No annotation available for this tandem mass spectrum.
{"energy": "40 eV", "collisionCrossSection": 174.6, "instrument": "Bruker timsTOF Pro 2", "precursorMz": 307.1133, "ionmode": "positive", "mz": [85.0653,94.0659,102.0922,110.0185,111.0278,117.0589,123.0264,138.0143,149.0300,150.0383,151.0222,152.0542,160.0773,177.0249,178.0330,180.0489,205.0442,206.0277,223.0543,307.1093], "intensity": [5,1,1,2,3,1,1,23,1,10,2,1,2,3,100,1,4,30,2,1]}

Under [M+H]+, neutral M equals 307.1133 - 1.0073 = 306.1060 Da.
For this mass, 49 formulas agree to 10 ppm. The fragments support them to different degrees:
C10H16F2N6OS -4.6 ppm, 81%
C12H20ClFN4S -6.9 ppm, 79%
C15H18N2O3S +7.2 ppm, 100%
C7H17F3N6O2S -8.3 ppm, 81%
Fragment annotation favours C15H18N2O3S, with a +7.2 ppm error and RDBE of 8.
Product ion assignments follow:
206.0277 C10H8NO2S+, loss of C5H11NO
205.0442 C10H9N2OS+, loss of C5H10O2
178.0330 C9H8NOS+, loss of C6H11NO2
177.0249 C9H7NOS+, loss of C6H12NO2
150.0383 C8H8NS+, loss of C7H11NO3
85.0653 C5H9O+, loss of C10H10N2O2S
Fragment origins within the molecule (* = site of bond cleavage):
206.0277 *C(=O)Cc1nc(-c2ccco2)c(C)s1
178.0330 *Cc1nc(-c2ccco2)c(C)s1
177.0249 *Cc1nc(-c2ccco2)c(C)s1
85.0653 *CC1CCCO1
Result: 2-[4-(furan-2-yl)-5-methyl-1,3-thiazol-2-yl]-N-[(oxolan-2-yl)methyl]acetamide | C15H18N2O3S | Cc1sc(CC(=O)NCC2CCCO2)nc1-c1ccco1
